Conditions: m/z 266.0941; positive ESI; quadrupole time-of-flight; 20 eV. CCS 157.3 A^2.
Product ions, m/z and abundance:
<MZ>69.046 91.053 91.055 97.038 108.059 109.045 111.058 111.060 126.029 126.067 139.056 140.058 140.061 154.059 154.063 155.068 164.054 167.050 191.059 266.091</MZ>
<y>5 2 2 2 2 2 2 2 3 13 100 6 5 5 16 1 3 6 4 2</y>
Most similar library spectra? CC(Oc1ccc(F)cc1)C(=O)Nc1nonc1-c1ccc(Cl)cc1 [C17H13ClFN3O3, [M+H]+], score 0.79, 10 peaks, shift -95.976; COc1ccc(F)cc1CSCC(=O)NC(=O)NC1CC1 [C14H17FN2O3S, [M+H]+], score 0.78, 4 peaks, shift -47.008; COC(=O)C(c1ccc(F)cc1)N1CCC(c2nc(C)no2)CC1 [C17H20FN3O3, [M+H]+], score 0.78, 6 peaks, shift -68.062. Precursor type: [M+H]+. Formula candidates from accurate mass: C13H16NO3P (+0.2 ppm), C12H12FN3O3 (+2.1 ppm), C10H14F3N3S (+2.9 ppm), C6H14F3N3O5 (-6.5 ppm), C20H11N (-8.8 ppm); 24 CHNOPSFCl formulas within 10 ppm. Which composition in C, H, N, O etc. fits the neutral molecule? C12H12FN3O3. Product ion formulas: 167.050 C9H8FO2+; 139.056 C8H8FO+; 126.029 C4H4N3O2+. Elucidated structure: Cc1nonc1NC(=O)C(C)Oc1ccc(F)cc1.
